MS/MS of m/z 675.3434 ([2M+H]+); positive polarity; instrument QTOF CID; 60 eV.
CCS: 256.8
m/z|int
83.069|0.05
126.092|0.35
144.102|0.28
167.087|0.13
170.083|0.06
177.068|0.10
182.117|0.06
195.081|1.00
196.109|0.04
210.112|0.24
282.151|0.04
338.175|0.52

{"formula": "C21H23NO3", "fragments": "338.175 C21H24NO3+, 195.081 C14H11O+, 126.092 C7H12NO+", "smiles": "CC1CN(C(=O)C2CC2c2ccc3ccccc3c2)CC1CC(=O)O", "name": "rac-2-[(3R,4R)-4-methyl-1-[2-(naphthalen-2-yl)cyclopropanecarbonyl]pyrrolidin-3-yl]acetic acid"}
